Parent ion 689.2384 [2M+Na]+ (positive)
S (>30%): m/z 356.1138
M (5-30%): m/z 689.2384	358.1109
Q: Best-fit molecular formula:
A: C17H20ClN3O2
Q: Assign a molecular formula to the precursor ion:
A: C34H40Cl2N6NaO4+
Q: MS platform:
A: Bruker timsTOF Pro 2
Q: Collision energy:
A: 20 eV
Q: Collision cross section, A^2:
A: 252.2
